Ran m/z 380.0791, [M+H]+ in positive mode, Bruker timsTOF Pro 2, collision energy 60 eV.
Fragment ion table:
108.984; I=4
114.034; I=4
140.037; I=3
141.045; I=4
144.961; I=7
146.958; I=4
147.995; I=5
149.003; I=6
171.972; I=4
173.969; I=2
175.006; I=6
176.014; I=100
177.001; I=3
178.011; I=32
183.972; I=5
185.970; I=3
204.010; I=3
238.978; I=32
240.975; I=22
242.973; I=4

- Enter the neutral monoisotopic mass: 379.0715
- Precursor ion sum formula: C15H16Cl2N7O+
- Key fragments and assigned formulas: 238.978 C10H5Cl2N2O+; 175.006 C9H4ClN2+; 144.961 C6H3Cl2+; 141.045 C9H5N2+; 140.037 C9H4N2+; 108.984 C6H2Cl+
- Propose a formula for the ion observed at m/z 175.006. C9H4ClN2+
- Precursor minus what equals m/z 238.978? C5H11N5
- Molecular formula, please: C15H15Cl2N7O
- What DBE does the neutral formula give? 11
- Which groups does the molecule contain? amide; benzene ring; pyrazole; aryl chloride
- What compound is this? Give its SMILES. c1(C(=O)NC(CCC)c2nnn[nH]2)ccn(-c2ccc(Cl)cc2Cl)n1
- Which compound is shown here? 1-(2,4-dichlorophenyl)-N-[1-(1H-1,2,3,4-tetrazol-5-yl)butyl]-1H-pyrazole-3-carboxamide
